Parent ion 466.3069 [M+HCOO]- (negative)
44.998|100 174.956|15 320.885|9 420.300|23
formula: C27H39N3O
neutral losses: CH2O2 (formic acid from the adduct) to 420.300
class: N-phenylureas
groups: aniline nitrogen; urea; benzene ring
smiles: CC(C)c1cccc(C(C)C)c1NC(=O)NCC1(c2ccc(N(C)C)cc2)CCCC1
name: Nevanimibe
instrument: Orbitrap ID-X
collision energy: NCE 20%
